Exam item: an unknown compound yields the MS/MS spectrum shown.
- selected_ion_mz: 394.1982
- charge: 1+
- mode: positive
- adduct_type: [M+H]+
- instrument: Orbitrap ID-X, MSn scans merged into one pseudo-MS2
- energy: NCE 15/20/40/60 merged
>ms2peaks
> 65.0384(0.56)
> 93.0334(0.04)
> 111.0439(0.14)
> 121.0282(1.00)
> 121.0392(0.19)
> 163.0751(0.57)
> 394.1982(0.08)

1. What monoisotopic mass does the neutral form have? 393.1913
2. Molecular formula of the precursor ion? C20H24N7O2+
3. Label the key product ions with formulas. 163.0751 C10H11O2+, 121.0282 C7H5O2+, 93.0334 C6H5O+, 65.0384 C5H5+
4. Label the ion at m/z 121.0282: C7H5O2+
5. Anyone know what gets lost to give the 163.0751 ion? C10H13N7
6. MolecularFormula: C20H23N7O2
7. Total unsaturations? 13
8. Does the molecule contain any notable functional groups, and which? amide, benzene ring, piperazine
9. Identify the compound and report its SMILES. CC(C)Oc1ccc(C(=O)N2CCN(c3ccc(-n4cncn4)nn3)CC2)cc1
